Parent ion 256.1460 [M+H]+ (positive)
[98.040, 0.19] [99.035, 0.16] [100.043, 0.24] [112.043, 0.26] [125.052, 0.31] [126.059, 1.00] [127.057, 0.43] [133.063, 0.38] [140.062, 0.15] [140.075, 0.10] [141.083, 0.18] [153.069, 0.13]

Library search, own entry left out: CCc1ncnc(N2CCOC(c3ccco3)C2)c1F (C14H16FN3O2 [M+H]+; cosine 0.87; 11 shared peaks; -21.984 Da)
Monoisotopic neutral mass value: 255.1383
Candidate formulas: C14H22ClNO (-1.1 ppm), C12H18FN3O2 (+1.6 ppm), C7H19ClFN7 (+5.0 ppm), C15H17N3O (+6.1 ppm), C12H21N3OS (-7.1 ppm); 10 CHNOPSFCl formulas within 10 ppm
Give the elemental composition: C12H18FN3O2
Identify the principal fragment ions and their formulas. 140.062 C6H7FN3+; 126.059 C6H7FN2+; 125.052 C6H6FN2+; 112.043 C5H5FN2+; 99.035 C4H4FN2+
What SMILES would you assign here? CCc1ncnc(N2CCOCC2CCO)c1F
Instrument: Bruker timsTOF Pro 2
Which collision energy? 60 eV
CCS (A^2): 153.9
